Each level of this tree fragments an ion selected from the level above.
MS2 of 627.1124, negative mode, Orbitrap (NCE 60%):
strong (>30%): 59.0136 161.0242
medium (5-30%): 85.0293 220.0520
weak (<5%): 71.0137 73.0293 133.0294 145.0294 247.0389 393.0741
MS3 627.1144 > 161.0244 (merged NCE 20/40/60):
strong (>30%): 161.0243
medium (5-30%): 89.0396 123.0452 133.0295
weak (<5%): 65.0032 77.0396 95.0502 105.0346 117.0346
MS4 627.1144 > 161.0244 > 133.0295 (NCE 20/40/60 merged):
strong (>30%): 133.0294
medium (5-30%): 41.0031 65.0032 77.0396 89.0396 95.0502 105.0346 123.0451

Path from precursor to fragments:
C33H23O13- -(C24H18O10)-> C9H5O3- -(CO)-> C8H5O2-
Determine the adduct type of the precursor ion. [M-H]-
Formula: C33H24O13
Molecular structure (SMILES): CC1OC(Oc2ccc3ccc(=O)oc3c2-c2c(O)ccc3cc(Oc4ccc5ccc(=O)oc5c4)c(=O)oc23)C(O)C(O)C1O
What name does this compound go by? Edgeworoside A
